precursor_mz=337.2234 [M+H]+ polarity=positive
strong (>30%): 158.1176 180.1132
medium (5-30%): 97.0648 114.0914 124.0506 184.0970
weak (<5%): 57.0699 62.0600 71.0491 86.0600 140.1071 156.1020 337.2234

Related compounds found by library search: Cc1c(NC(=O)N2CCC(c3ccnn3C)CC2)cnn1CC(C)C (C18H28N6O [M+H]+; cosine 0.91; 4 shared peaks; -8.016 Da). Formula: C17H28N4O3. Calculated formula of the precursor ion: C17H29N4O3+. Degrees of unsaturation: 6. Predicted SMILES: CCCCn1ncc(NC(=O)N2CCOCC2C2CCCO2)c1C. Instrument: Orbitrap ID-X. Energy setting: NCE 30%.
